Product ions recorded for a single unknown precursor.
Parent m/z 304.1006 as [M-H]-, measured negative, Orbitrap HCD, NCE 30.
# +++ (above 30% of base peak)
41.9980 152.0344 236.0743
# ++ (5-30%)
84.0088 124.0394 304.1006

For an [M-H]- ion, the uncharged species has mass 304.1006 + 1.0073 = 305.1079 Da.
Taking C16H19NO3S from the 19 candidates at 5 ppm (-2.3 ppm error, RDBE 8).
Fragment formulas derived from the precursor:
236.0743 C12H14NO2S-, loss of C4H4O
152.0344 C7H6NO3-, loss of C9H12S
124.0394 C6H6NO2-, loss of C10H12OS
84.0088 C3H2NO2-, loss of C13H16OS
41.9980 CNO-, loss of C15H18O2S; cyanate
Assign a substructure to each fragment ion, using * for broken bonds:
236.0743 *C(O)CNC(=O)C1(c2cccs2)CCCC1
152.0344 *C(=O)NCC(O)c1ccoc1
124.0394 *NCC(O)c1ccoc1
84.0088 *C(=O)NCC(*)O
It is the C16H19NO3S compound drawn as O=C(NCC(O)c1ccoc1)C1(c2cccs2)CCCC1.
